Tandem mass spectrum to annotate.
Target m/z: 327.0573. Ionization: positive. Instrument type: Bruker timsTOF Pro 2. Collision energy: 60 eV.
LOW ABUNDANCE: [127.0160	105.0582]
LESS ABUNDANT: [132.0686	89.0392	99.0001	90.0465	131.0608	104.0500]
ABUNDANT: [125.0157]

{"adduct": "[M+H]+", "precursor_ion": "C14H16ClN2O3S+", "formula": "C14H15ClN2O3S", "smiles": "c1(Cl)ccccc1Cc1noc(CC2CCS(=O)(=O)C2)n1"}
